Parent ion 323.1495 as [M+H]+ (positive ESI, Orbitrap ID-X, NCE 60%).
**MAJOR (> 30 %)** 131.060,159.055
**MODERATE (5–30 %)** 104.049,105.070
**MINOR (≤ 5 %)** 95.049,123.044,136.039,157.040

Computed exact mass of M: 322.1430
Annotated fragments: 159.055 C9H7N2O+, 157.040 C9H5N2O+, 131.060 C8H7N2+, 105.070 C8H9+
Proposed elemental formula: C18H18N4O2
Calculate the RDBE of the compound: 12
Functional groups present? urea; benzene ring; furan
Structure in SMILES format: O=C(NCCc1ccccc1)NCc1nccnc1-c1ccoc1
